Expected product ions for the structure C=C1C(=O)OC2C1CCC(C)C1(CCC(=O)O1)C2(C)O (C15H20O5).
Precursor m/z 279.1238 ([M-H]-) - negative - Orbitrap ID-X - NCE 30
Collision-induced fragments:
> 30 %:
57.0342, 173.1331, 191.1435, 217.1226, 235.1331, 279.1223
5–30 %:
59.0134, 69.0342, 83.0499, 119.0864, 121.1021, 123.0813, 137.0969, 167.0712, 175.1125, 261.1116
